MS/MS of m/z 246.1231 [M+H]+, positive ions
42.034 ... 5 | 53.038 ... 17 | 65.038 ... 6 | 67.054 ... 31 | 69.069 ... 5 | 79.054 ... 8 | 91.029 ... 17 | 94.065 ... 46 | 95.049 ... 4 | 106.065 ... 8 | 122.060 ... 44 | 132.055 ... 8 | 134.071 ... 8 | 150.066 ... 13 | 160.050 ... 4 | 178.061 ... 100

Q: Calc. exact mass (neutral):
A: 245.1164
Q: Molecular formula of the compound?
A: C13H15N3O2
Q: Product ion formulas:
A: 178.061 C8H8N3O2+, 150.066 C7H8N3O+, 132.055 C7H6N3+, 67.054 C5H7+, 53.038 C4H5+
Q: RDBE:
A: 8
Q: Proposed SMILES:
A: Cc1cc(C(=O)O)c2cnn(C3CCCC3)c2n1
Q: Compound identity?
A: 1-cyclopentyl-6-methyl-1H-pyrazolo[3,4-b]pyridine-4-carboxylic acid
Q: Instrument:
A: Orbitrap ID-X
Q: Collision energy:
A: NCE 60%
